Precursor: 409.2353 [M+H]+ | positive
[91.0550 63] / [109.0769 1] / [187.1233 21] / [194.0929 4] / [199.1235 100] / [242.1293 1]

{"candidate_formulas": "C19H34F6S (-1.3 ppm), C22H28N6O2 (+1.6 ppm), C20H38FO3PS (+4.1 ppm), C15H33FN8S2 (+6.5 ppm), C20H27F3N6 (+7.6 ppm); 68 CHNOPSFCl formulas within 10 ppm", "formula": "C22H28N6O2", "precursor_ion": "C22H29N6O2+", "diagnostic_ions": "91.0550 = benzyl/tropylium", "smiles": "Cc1noc(C2CCCN(C(=O)NCc3c(C)nn(Cc4ccccc4)c3C)C2)n1", "instrument": "Bruker timsTOF Pro 2", "collision_energy": "20/40/60 eV combined", "ccs": "193.9"}
